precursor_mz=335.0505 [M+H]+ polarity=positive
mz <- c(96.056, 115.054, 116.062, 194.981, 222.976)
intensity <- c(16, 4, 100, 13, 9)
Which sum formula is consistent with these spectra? C14H15BrN4O. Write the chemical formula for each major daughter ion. 222.976 C10H8BrO+; 194.981 C9H8Br+; 116.062 C9H8+; 115.054 C9H7+; 96.056 C4H6N3+. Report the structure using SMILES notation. CC(NC(=O)C1(c2cccc(Br)c2)CC1)c1ncn[nH]1. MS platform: Orbitrap ID-X. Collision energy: NCE 30%.
